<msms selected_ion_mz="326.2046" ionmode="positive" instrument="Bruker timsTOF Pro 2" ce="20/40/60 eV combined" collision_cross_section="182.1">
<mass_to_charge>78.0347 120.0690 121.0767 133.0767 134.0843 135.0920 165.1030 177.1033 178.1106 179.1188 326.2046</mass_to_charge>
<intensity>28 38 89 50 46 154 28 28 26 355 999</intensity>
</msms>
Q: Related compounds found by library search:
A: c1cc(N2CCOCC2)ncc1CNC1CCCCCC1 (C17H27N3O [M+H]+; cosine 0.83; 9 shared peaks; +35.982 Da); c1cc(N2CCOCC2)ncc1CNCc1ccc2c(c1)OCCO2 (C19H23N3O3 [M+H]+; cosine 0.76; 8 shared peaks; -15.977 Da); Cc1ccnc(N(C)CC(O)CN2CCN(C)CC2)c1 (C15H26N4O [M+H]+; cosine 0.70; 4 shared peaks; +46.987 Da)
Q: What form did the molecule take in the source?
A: [M+H]+
Q: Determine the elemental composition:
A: C17H25F2N3O
Q: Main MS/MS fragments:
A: 179.1188 C10H15N2O+; 135.0920 C8H11N2+; 134.0843 C8H10N2+
Q: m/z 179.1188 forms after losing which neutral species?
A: C7H11F2N
Q: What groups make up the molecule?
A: secondary amine; pyridine; morpholine
Q: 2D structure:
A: FC1(F)CCCCCC1NCc1ccc(N2CCOCC2)nc1
